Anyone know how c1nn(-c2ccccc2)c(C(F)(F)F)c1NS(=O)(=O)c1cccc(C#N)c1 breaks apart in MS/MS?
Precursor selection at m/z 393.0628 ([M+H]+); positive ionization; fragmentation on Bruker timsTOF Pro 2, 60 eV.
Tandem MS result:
206.0531:100
186.0469:52
226.0588:15
77.0386:14
102.0342:13
156.0563:13
104.0496:11
129.0452:11
179.0419:9
172.0374:8
131.0608:6
180.0490:5
160.0438:3
159.0360:3
199.0490:2
CCS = 180.8
